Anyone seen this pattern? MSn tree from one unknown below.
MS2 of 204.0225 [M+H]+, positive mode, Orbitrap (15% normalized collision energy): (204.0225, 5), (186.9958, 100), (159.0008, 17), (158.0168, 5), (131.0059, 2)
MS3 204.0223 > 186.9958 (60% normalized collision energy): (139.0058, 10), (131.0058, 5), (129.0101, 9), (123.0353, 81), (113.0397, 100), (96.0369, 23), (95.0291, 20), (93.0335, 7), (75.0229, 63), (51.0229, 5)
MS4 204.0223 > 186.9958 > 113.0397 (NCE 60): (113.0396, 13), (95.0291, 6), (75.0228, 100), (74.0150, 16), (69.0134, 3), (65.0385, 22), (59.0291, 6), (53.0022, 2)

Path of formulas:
C8H8ClFNO2+ -(H3N)-> C8H5ClFO2+
Question: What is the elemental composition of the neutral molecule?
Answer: C8H7ClFNO2
Question: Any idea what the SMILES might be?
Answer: Fc1cc(C(N)C(=O)O)ccc1Cl
Question: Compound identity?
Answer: 4-Chloro-3-fluoro-DL-phenylglycine
